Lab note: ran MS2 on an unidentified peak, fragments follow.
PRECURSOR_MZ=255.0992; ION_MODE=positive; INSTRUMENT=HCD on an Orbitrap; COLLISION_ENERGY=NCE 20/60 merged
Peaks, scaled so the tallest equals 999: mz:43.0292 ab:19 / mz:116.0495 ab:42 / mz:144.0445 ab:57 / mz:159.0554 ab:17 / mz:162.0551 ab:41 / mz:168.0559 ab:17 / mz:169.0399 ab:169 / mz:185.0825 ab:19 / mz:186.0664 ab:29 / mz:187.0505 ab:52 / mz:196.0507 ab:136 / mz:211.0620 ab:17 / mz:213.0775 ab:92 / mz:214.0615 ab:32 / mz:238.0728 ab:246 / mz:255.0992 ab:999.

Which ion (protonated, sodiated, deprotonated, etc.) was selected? [M+H]+. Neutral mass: 254.0916. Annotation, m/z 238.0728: C12H8N5O+. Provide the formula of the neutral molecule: C12H10N6O. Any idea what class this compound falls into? Organoheterocyclic compounds / Pteridines and derivatives. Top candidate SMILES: n1c(N)nc(N)c2nc(-c3cccc(O)c3)cnc12.
